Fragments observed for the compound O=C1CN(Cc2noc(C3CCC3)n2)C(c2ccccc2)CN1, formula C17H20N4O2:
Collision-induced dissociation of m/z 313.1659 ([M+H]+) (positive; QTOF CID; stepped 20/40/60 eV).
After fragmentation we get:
strong (>30%): 132.0812 189.1029
medium (5-30%): 105.0699 117.0577 120.0809 130.0656
Ion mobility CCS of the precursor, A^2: 177.0
